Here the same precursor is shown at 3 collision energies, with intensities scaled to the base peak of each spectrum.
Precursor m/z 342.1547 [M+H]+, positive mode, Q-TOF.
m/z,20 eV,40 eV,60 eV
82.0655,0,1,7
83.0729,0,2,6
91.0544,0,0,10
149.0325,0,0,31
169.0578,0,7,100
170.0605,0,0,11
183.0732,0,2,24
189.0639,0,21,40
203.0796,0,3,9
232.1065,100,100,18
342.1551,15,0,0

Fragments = 232.1065 C10H13F3N3+, 189.0639 C8H8F3N2+, 183.0732 C9H9F2N2+, 149.0325 C5H4F3N2+
Formula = C15H18F3N5O
Smiles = FC(F)(F)c1cc(C2CCCN(Cc3nnc(C4CC4)o3)C2)n[nH]1
